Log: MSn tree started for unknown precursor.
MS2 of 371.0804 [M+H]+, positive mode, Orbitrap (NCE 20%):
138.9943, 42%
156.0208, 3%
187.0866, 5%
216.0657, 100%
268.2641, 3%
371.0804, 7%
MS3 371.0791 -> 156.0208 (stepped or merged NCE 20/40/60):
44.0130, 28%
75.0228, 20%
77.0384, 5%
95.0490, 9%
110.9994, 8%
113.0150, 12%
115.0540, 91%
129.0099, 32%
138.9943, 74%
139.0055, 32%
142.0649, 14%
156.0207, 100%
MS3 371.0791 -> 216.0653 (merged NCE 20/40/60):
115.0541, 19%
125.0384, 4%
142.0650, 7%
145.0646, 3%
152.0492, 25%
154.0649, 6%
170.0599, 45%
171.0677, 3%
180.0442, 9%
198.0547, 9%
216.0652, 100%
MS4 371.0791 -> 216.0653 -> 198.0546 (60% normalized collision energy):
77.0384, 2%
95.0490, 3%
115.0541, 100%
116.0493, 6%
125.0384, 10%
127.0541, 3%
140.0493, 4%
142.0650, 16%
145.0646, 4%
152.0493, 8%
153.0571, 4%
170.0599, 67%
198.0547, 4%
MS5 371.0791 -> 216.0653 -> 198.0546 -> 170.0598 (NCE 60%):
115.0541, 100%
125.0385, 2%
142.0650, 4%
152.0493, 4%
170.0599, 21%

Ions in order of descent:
C19H16ClN2O4+ -(C12H9NO3)-> C7H7ClNO+
C19H16ClN2O4+ -(C7H6ClNO)-> C12H10NO3+ -(H2O)-> C12H8NO2+ -(CO)-> C11H8NO+
1. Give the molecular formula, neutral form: C19H15ClN2O4
2. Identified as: rebamipide
3. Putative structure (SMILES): O=C(NC(Cc1cc(=O)[nH]c2ccccc12)C(=O)O)c1ccc(Cl)cc1
